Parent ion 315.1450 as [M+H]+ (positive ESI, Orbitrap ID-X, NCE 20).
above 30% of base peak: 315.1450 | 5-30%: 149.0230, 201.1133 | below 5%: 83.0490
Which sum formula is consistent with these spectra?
C16H18N4O3
Structure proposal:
CC(C)c1nnc2n1CCN(C(=O)c1ccc3c(c1)OCO3)C2
Structure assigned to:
7-(2H-1,3-BENZODIOXOLE-5-CARBONYL)-3-(PROPAN-2-YL)-5H,6H,7H,8H-[1,2,4]TRIAZOLO[4,3-A]PYRAZINE
